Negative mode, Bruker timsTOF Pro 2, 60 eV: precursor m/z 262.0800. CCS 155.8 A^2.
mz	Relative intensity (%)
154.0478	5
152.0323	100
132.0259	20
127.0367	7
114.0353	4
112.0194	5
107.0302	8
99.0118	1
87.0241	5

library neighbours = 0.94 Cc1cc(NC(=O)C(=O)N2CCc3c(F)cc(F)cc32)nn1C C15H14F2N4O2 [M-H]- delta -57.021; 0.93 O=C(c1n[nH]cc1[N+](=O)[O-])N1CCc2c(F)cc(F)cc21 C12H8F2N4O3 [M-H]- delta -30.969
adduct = [M-H]-
formula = C13H11F2N3O
fragments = 154.0478 C8H6F2N-; 152.0323 C8H4F2N-; 132.0259 C8H3FN-; 127.0367 C7H5F2-; 114.0353 C8H4N-; 112.0194 C8H2N-; 107.0302 C7H4F-; 87.0241 C7H3-
rdbe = 9
smiles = Cc1cc(C(=O)N2CCc3c(F)cc(F)cc32)[nH]n1
